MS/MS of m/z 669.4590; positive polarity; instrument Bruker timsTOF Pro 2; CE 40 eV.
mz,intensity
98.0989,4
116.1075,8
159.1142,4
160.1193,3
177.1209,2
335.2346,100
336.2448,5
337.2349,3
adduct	[2M+H]+
formula	C19H30N2O3
precursor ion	C38H61N4O6+
rdbe	6
smiles	COc1cccc(C(NC(=O)N2CCC(C(C)O)C2)C(C)(C)C)c1
